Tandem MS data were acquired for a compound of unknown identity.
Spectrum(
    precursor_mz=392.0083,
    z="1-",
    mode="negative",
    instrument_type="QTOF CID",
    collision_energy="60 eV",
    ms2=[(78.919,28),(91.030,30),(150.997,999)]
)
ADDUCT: [M-H]-
FORMULA: C16H16BrN3O2S
GROUPS: urea; benzene ring; thiazole; aryl bromide
SMILES: Cc1ccc2c(c1Br)CN(C(=O)Nc1nc3c(s1)COCC3)C2
